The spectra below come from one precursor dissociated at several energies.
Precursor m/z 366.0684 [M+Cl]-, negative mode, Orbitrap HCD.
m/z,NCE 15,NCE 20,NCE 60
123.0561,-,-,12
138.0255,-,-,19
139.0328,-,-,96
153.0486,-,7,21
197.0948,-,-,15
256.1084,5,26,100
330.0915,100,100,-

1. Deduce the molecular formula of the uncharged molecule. C16H17N3O3S
2. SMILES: COC(=O)c1cccc(NC(=O)CSc2cc(C)nc(C)n2)c1
